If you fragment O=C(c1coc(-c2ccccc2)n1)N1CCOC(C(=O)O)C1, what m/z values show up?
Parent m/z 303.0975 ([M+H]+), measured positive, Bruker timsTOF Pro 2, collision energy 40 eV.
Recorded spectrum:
86.061: 3 <C4H8NO+>, 89.039: 7, 116.050: 100 <C8H6N+>, 144.045: 37 <C9H6NO+>, 172.040: 69 <C10H6NO2+>,
190.051: 5
